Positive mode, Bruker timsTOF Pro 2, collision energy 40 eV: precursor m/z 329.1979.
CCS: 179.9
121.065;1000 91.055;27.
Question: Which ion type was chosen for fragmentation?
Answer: [M+H]+
Question: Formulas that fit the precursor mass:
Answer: C18H24N4O2 (+2.1 ppm), C14H29FO7 (+2.7 ppm), C12H26F2N4O4 (-4.8 ppm); 29 CHNOPSFCl formulas within 10 ppm
Question: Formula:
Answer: C18H24N4O2
Question: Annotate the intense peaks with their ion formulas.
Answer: 121.065 C8H9O+
Question: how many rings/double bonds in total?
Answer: 9
Question: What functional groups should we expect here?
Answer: methoxy; tertiary amine; benzene ring
Question: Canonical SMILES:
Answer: COc1ccc(CN2CCCN(c3nnc(C4CC4)o3)CC2)cc1
